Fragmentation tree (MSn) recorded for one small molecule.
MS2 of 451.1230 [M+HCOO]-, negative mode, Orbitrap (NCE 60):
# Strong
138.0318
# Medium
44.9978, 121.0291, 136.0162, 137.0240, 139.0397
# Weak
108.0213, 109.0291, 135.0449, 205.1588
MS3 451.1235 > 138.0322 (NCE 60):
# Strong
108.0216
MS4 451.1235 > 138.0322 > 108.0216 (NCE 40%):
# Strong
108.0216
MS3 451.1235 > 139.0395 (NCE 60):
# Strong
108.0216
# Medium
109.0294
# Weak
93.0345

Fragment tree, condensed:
C21H23O11- -(C14H17O8)-> C7H6O3- -(CH2O)-> C6H4O2-
C21H23O11- -(C14H16O8)-> C7H7O3-
formula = C20H22O9
smiles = O=C(OCC1OC(Oc2ccc(O)cc2CO)C(O)C(O)C1O)c1ccccc1
name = Nigracin
main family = Salicaceae
